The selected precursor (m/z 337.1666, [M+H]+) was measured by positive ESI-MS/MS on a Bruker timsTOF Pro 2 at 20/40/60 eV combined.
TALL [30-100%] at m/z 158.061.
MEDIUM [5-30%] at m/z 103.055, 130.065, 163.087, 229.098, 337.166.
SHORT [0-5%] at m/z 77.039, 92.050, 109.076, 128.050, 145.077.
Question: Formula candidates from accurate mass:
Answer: C19H20N4O2 (+2.1 ppm), C14H26FN2O4P (-6.2 ppm), C16H26F2O3S (+6.7 ppm), C17H19F3N4 (+9.3 ppm), C24H20N2 (-9.9 ppm); 44 CHNOPSFCl formulas within 10 ppm
Question: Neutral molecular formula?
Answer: C19H20N4O2
Question: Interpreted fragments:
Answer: 229.098 C13H13N2O2+, 163.087 C9H11N2O+, 158.061 C10H8NO+, 130.065 C9H8N+, 109.076 C6H9N2+
Question: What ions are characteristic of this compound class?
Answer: 130.065 = indolylmethyl (quinolinium); 77.039 = phenyl
Question: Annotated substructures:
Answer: amide, benzene ring, pyridine, indole
Question: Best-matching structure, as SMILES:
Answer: Cc1ccc(NC(=O)CCNC(=O)c2cn(C)c3ccccc23)nc1
